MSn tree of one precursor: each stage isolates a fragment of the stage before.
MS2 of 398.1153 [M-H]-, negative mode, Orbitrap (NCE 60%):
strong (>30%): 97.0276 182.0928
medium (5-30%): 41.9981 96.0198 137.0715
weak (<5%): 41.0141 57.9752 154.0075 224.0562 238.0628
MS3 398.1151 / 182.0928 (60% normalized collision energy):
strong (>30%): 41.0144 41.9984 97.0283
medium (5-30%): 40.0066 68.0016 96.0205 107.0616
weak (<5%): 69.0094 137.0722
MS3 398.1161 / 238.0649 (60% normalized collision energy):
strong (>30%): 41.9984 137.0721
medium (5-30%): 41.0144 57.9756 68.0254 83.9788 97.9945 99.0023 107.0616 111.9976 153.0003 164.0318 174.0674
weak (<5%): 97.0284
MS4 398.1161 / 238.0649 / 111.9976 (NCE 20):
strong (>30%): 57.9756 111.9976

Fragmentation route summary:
C18H19F3N3O2S-, minus C8H7F3 gives C10H12N3O2S-
Question: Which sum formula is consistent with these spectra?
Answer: C18H20F3N3O2S
Question: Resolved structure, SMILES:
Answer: C1CC(C(N)C(=O)Nc2ncc(Cc3ccc(C(F)(F)F)cc3)s2)CCO1
